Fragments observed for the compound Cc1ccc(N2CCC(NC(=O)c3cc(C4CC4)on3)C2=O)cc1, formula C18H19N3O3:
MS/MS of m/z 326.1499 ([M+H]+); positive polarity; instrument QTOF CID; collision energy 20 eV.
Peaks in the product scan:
[326.1508:100] [C18H20N3O3+]
[308.1405:13] [C18H18N3O2+]
[217.0979:32] [C12H13N2O2+]
[189.1022:5] [C11H13N2O+]
[174.0921:77] [C11H12NO+]
[146.0973:5] [C10H12N+]
[146.0608:4] [C9H8NO+]
[132.0448:3] [C8H6NO+]
[120.0813:17] [C8H10N+]
